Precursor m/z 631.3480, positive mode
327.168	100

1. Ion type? [2M+Na]+
2. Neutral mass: 304.1787
3. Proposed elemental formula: C17H24N2O3
4. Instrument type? Bruker timsTOF Pro 2
5. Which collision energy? stepped 20/40/60 eV
6. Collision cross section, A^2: 239.6
